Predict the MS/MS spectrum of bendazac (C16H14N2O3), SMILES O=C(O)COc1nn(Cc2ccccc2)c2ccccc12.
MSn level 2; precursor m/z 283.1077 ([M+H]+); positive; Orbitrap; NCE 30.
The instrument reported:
mz_values <- c(91.0543, 237.1029, 283.1088, 105.0700)
intensity_values <- c(100, 10, 3, 3)
annotation <- c("C7H7+", "C15H13N2O+", "C16H15N2O3+", NA)
